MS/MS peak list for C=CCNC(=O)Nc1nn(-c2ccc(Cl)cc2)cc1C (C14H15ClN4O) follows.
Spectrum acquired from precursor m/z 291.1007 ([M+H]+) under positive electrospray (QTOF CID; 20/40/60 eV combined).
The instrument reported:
strong (>30%): 234.0440 [C11H9ClN3O+] 291.1015 [C14H16ClN4O+]
medium (5-30%): 111.0003 [C6H4Cl+] 130.0663 131.0726 138.0116 155.0616 164.0271 191.0378 [C10H8ClN2+] 206.0492 [C10H9ClN3+] 207.0563 208.0647 [C10H11ClN3+] 248.0958
weak (<5%): 128.0506 132.0708 145.0768 153.0225 171.0714 273.0909 [C14H14ClN4+] 274.0749 [C14H13ClN3O+]
